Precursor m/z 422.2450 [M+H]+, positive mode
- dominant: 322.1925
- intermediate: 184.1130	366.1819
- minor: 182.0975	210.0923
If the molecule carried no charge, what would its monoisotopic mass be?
421.2365
Determine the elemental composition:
C25H31N3O3
Calculated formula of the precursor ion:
C25H32N3O3+
Main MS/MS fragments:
366.1819 C21H24N3O3+, 322.1925 C20H24N3O+, 210.0923 C14H12NO+, 184.1130 C13H14N+
Predicted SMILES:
C1CC1c1cc(C(=O)N2CC3CN(C(=O)OC(C)(C)C)CC3C2)c2cc(C)ccc2n1
Which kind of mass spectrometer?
Bruker timsTOF Pro 2
Energy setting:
40 eV
Collision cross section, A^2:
203.2
